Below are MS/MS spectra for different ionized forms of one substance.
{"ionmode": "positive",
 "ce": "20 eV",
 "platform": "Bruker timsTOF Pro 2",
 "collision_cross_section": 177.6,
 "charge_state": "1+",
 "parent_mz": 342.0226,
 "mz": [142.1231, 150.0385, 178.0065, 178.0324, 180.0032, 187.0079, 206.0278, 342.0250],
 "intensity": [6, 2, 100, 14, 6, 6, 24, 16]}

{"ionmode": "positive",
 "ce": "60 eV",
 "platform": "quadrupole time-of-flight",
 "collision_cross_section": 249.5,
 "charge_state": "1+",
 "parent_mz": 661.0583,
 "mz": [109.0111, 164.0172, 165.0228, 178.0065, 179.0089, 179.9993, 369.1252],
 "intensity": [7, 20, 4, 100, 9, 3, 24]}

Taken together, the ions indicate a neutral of 319.0334 from 342.0226 as [M+Na]+, 319.0345 from 661.0583 as [2M+Na]+.
Candidate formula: C15H13NO3S2
Identify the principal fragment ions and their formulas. from the [M+Na]+ precursor, 187.0079 C10H5NOS+; 178.0324 C9H8NOS+; 178.0065 C7H7NaO2S+
SMILES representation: COc1ccccc1S(=O)Cc1ncc(-c2cccs2)o1
